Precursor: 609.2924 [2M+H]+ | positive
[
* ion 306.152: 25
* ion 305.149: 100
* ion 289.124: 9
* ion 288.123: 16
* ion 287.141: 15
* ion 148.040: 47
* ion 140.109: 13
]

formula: C16H20N2O4
precursor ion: C32H41N4O8+
fragments: 305.149 C16H21N2O4+; 288.123 C16H18NO4+; 148.040 C8H6NO2+; 140.109 C8H14NO+
groups: carboxylic acid; amide; benzene ring; piperidine
smiles: NC(=O)c1cccc(C(=O)N2CCCCC2CCC(=O)O)c1
instrument: Bruker timsTOF Pro 2
collision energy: 40 eV
ccs: 228.3
